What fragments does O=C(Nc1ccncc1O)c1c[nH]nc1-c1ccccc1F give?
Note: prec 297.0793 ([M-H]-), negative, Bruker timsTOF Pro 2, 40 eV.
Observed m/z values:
strong (>30%): 109.041 [C5H5N2O-] 135.020 [C6H3N2O2-] 161.053 [C9H6FN2-]
medium (5-30%): 108.034 141.046 [C9H5N2-] 184.051 [C10H6N3O-]
weak (<5%): 141.052 183.044 277.071 [C15H9N4O2-]
